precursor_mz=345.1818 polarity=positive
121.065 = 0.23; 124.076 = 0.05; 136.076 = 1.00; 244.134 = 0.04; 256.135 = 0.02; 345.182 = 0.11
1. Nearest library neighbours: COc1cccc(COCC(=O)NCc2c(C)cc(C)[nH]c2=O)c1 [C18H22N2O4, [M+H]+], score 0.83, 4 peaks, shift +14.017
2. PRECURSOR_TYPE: [M+H]+
3. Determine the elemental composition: C19H24N2O4
4. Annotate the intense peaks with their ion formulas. 136.076 C8H10NO+; 124.076 C7H10NO+; 121.065 C8H9O+
5. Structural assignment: COc1cccc(COC(C)C(=O)NCc2c(C)cc(C)[nH]c2=O)c1
6. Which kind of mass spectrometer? Bruker timsTOF Pro 2
7. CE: 20 eV
8. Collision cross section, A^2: 175.4
